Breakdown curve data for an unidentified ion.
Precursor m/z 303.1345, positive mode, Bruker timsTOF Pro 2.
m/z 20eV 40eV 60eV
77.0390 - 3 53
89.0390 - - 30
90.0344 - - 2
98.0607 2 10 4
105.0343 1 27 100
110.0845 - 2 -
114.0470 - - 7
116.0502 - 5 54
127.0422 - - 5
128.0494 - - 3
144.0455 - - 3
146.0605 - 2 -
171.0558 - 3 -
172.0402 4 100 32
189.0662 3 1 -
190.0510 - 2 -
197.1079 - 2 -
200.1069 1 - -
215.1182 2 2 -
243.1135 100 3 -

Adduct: [M+H]+
Formula: C16H18N2O4
Smiles: CCC(C)(NC(=O)c1cc(-c2ccccc2)on1)C(=O)OC
